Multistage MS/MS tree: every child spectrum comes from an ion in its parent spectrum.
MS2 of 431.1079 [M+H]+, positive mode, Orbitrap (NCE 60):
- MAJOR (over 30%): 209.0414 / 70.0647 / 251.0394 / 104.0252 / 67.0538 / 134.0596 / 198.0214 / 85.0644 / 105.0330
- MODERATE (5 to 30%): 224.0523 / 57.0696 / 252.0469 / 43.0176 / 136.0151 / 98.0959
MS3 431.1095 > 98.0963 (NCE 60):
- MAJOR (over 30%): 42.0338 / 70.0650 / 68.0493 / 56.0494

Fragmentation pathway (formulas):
C21H23N2O4S2+ -(C15H11NO4S2)-> C6H12N+
1. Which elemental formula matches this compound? C21H22N2O4S2
2. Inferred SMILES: CN(CC1CCCO1)S(=O)(=O)c1ccc(C(=O)Nc2ccc3sccc3c2)cc1
